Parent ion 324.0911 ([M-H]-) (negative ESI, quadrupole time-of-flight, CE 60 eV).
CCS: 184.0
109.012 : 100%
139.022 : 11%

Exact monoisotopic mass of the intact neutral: 325.0984
Candidate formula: C15H19NO5S
Note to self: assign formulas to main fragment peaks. 139.022 C7H7OS-; 109.012 C6H5S-
Which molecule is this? 2-(oxan-3-yl)-2-({4H,6H,7H-thieno[3,2-c]pyran-2-yl}formamido)acetic acid
In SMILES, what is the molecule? O=C(NC(C(=O)O)C1CCCOC1)c1cc2c(s1)CCOC2
